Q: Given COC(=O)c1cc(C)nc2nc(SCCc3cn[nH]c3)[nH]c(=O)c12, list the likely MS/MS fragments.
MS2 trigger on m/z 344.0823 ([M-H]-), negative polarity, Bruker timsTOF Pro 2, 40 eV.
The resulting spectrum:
163.0208 0.024; 186.0315 0.434 = C9H4N3O2-; 202.0256 0.078 = C9H4N3O3-; 204.0223 0.024 = C9H6N3OS-; 218.0030 0.373 = C9H4N3O2S-; 221.0262 0.060; 249.0208 0.027; 250.0293 1.000 = C10H8N3O3S-
